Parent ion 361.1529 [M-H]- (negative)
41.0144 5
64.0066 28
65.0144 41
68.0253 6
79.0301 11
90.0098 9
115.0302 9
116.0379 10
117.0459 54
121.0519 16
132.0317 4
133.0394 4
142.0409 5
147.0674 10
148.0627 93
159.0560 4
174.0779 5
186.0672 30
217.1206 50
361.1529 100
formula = C18H18N8O
precursor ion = C18H17N8O-
fragments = 217.1206 C10H13N6-; 186.0672 C10H8N3O-; 148.0627 C6H6N5-; 121.0519 C5H5N4-; 117.0459 C7H5N2-
smiles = Cn1ncc2c(N3CCN(C(=O)c4ccc5nc[nH]c5c4)CC3)ncnc21
instrument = Orbitrap ID-X, MSn scans merged into one pseudo-MS2
collision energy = NCE 20/40/60 merged
